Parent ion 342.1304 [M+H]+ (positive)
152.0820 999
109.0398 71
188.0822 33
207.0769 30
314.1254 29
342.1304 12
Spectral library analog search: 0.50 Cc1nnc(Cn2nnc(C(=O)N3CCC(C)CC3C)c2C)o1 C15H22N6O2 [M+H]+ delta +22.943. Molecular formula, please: C15H15N7O3. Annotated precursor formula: C15H16N7O3+. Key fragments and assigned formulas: 152.0820 C7H10N3O+, 109.0398 C5H5N2O+. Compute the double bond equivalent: 12. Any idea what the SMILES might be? Cn1cc(C(=O)NCCn2cc(-c3ccc(C(=O)O)cn3)nn2)cn1. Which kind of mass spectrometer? Orbitrap ID-X. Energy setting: NCE 15%.
